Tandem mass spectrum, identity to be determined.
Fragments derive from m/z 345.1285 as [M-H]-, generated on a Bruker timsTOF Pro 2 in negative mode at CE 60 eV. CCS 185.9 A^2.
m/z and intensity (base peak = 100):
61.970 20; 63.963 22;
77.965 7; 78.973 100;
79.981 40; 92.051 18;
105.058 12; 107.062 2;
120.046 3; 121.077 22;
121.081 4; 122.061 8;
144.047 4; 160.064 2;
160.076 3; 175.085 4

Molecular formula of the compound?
C18H22N2O3S
Structure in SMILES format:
c1(CS(N)(=O)=O)cccc(NC(=O)C(C)Cc2ccc(C)cc2)c1
